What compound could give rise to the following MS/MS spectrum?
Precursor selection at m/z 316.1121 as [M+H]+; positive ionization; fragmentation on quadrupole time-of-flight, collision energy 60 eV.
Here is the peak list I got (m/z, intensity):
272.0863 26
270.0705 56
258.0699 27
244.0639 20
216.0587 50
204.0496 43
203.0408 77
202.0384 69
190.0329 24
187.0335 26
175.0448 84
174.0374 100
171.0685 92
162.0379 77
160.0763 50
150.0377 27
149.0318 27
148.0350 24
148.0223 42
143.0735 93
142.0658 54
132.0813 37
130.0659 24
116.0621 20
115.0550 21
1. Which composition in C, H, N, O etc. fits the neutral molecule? C16H17N3O2S
2. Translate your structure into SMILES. O=C1CCc2cc(-c3csc(N4CCOCC4)n3)ccc2N1
